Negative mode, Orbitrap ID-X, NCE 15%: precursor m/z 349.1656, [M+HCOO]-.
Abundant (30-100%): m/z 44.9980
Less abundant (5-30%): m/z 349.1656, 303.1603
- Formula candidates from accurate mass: C18H24O4 (-0.2 ppm), C12H25N4O3P (+3.2 ppm), C19H20N4 (-4.6 ppm); 13 CHNOPSFCl formulas within 5 ppm
- Predicted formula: C18H24O4
- Fragment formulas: 303.1603 C18H23O4-
- Neutral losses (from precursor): CH2O2 (formic acid from the adduct) to 303.1603
- Any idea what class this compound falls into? Steroids and steroid derivatives
- Structure, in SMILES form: CC12CCC3c4ccc(O)cc4CCC3C1C(O)C(O)C2O
- Which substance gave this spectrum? Estetrol
